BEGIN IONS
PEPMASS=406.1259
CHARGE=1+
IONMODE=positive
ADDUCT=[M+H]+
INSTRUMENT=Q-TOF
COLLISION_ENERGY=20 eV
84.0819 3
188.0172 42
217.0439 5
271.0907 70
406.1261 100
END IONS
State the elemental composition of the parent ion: C19H24N3O3S2+. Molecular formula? C19H23N3O3S2. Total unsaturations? 10. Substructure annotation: amide; sulfonamide; benzene ring; piperidine; pyrrolidine; thiazole. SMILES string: O=C(c1ncsc1-c1ccccc1)N1CCC(S(=O)(=O)N2CCCC2)CC1.
